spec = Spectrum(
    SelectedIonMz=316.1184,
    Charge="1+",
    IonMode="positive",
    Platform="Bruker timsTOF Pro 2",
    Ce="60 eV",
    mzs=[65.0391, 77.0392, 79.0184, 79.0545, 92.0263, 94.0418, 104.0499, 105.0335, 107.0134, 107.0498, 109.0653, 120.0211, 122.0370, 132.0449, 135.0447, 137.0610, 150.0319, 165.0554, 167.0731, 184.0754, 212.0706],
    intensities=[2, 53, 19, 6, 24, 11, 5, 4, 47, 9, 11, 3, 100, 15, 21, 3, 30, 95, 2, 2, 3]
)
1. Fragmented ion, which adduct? [M+H]+
2. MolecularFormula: C17H17NO5
3. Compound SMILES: c1c(OC)ccc(C(=O)Nc2cccc(CC(=O)O)c2)c1OC
